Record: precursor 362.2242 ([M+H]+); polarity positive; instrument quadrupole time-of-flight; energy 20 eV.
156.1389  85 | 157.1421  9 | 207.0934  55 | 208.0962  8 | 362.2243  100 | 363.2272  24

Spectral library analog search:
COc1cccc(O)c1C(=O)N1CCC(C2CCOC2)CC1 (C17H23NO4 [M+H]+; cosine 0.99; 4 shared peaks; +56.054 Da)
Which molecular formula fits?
C20H28FN3O2
Structure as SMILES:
COCC1(C2CCC2)CN(C(=O)NC2CCN(c3ccc(F)cc3)C2)C1
Structure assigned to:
3-cyclobutyl-N-[1-(4-fluorophenyl)pyrrolidin-3-yl]-3-(methoxymethyl)azetidine-1-carboxamide
